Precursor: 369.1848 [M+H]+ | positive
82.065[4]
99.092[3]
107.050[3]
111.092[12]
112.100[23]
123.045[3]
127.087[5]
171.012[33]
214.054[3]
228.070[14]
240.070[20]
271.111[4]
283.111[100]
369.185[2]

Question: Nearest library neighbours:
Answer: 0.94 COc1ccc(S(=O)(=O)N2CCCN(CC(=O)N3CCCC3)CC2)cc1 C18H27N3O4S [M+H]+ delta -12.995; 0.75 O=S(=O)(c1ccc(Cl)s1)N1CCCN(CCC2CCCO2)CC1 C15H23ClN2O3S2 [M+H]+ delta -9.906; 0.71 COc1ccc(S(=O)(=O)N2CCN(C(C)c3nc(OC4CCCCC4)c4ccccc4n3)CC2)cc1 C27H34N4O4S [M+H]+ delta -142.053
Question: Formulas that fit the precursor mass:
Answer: C18H28N2O4S (+1.5 ppm), C18H28F4OS (-5.9 ppm), C22H20N6 (+7.0 ppm); 65 CHNOPSFCl formulas within 10 ppm
Question: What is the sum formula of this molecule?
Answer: C18H28N2O4S
Question: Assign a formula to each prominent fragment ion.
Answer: 283.111 C13H19N2O3S+; 271.111 C12H19N2O3S+; 240.070 C11H14NO3S+; 228.070 C10H14NO3S+; 171.012 C7H7O3S+; 112.100 C6H12N2+; 111.092 C6H11N2+; 82.065 C5H8N+
Question: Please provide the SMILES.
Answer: COc1ccc(S(=O)(=O)N2CCCN(CCC3(O)CCC3)CC2)cc1
Question: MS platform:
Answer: Bruker timsTOF Pro 2
Question: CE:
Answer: 40 eV
Question: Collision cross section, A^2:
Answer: 186.2
